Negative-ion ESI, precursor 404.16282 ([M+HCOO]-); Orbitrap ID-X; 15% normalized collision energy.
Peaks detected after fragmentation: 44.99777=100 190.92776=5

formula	C19H22FN3O3
class	Quinolines and derivatives / Quinoline carboxylic acids
smiles	c1(C(=O)O)cn(C2CC2)c2cc(N3CCN(CC)CC3)c(F)cc2c1=O
name	Enrofloxacin
